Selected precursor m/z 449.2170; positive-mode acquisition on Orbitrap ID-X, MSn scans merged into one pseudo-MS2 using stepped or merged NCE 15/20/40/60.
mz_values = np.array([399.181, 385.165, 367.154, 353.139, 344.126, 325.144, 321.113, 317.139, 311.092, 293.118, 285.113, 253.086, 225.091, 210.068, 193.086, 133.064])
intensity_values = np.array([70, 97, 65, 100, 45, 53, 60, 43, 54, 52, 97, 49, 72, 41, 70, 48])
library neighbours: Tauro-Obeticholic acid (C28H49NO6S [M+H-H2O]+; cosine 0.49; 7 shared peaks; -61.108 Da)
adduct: [M+H]+
formula: C24H32O8
fragments: 399.181 C23H27O6+, 385.165 C22H25O6+, 353.139 C21H21O5+, 285.113 C17H17O4+, 193.086 C11H13O3+
class: Organic oxygen compounds / Organooxygen compounds
name: Asatone
smiles: C=CCC1=CC2(OC)C(=O)C(OC)(OC)C1C1C(OC)(OC)C(=O)C(OC)=CC12CC=C
